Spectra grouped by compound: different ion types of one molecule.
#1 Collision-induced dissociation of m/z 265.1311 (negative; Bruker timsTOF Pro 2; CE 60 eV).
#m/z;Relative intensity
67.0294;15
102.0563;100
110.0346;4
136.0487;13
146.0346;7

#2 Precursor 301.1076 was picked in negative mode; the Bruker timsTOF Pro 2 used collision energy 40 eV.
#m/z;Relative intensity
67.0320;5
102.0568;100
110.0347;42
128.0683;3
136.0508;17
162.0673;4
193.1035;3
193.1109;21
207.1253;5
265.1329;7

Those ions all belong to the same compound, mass 266.1384 from 265.1311 as [M-H]-; 266.1382 from 301.1076 as [M+Cl]-.
Give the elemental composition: C12H18N4O3
Major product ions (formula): from the [M+Cl]- precursor, 265.1329 C12H17N4O3-, 207.1253 C10H15N4O-, 162.0673 C8H8N3O-, 102.0568 C4H8NO2-, 67.0320 C3H3N2-
What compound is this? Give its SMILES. CCN(CC(=O)O)C1CC(NC(=O)c2ccn[nH]2)C1
Which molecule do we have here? 2-{ethyl[3-(1H-pyrazole-5-amido)cyclobutyl]amino}acetic acid
